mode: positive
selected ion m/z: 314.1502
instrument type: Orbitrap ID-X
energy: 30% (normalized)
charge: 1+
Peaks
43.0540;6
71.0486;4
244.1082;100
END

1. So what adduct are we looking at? [M+H]+
2. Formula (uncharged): C17H19N3O3
3. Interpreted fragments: 244.1082 C13H14N3O2+; 71.0486 C4H7O+; 43.0540 C3H7+
4. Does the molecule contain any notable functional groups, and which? amide, methoxy, benzene ring, pyridine
5. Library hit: N-[4-(isobutyrylamino)-3-methoxyphenyl]nicotinamide
6. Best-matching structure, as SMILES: COc1cc(NC(=O)c2cccnc2)ccc1NC(=O)C(C)C
